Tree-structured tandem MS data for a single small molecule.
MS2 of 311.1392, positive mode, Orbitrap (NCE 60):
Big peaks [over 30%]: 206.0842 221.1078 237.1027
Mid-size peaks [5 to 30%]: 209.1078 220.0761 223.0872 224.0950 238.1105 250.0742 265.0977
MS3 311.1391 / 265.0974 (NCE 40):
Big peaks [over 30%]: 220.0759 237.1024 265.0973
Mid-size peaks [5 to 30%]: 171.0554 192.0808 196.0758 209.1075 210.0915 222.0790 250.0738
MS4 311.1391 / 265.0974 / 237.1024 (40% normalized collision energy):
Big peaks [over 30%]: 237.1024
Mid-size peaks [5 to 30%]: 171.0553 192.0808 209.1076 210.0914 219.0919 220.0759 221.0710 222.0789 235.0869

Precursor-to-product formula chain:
C18H19N2O3+, minus C2H6O gives C16H13N2O2+, minus CO gives C15H13N2O+
ADDUCT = [M+H]+
FORMULA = C18H18N2O3
SMILES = CCOC(=O)c1c(C)[nH]c(C=C2C(=O)Nc3ccccc32)c1C
NAME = VEGF Receptor 2 Kinase Inhibitor I
